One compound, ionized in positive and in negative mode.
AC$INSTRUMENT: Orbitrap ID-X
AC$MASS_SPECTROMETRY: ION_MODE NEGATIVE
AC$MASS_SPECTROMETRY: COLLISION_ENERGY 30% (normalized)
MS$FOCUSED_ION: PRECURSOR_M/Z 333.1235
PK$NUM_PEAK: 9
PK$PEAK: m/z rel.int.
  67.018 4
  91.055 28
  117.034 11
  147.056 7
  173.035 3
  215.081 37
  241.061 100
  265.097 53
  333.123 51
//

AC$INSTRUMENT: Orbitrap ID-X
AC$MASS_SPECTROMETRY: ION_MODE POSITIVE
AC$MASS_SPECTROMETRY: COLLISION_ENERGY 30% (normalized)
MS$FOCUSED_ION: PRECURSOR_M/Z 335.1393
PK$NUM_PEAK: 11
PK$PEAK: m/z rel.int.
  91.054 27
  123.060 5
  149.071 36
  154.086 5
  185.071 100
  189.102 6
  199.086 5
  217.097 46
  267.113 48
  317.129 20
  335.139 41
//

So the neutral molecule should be 334.1308 from 333.1235 as [M-H]-; 334.1320 from 335.1393 as [M+H]+.
- what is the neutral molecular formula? C20H18N2O3
- Assign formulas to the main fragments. from the [M+H]+ precursor, 267.113 C16H15N2O2+; 217.097 C12H13N2O2+; 185.071 C11H9N2O+; 149.071 C8H9N2O+; 91.054 C7H7+
- Structure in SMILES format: Cc1ccc(NC(=O)c2ccco2)cc1NC(=O)Cc1ccccc1
